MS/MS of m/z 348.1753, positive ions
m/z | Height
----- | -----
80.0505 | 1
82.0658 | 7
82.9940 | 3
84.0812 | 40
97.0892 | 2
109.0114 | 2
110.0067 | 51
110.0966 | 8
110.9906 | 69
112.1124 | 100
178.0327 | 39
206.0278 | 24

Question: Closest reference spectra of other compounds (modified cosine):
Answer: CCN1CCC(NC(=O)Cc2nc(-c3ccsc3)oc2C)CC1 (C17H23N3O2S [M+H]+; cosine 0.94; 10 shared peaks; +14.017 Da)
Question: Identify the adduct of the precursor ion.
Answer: [M+H]+
Question: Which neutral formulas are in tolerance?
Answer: C18H25N3O2S (+3.7 ppm), C11H26FN3O8 (-6.8 ppm), C15H26F5NS (-7.5 ppm); 47 CHNOPSFCl formulas within 10 ppm
Question: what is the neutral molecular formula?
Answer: C18H25N3O2S
Question: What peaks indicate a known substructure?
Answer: 84.0812 = tetrahydropyridinium (piperidine type)
Question: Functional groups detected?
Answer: amide; tertiary amine; piperidine; thiophene
Question: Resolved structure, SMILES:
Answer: c1sccc1-c1nc(CC(=O)N(C)C2CCN(CC)CC2)c(C)o1
Question: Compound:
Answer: N-(1-ethylpiperidin-4-yl)-N-methyl-2-[5-methyl-2-(thiophen-3-yl)-1,3-oxazol-4-yl]acetamide
Question: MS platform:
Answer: Bruker timsTOF Pro 2
Question: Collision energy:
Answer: 60 eV
Question: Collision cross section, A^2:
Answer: 182.1
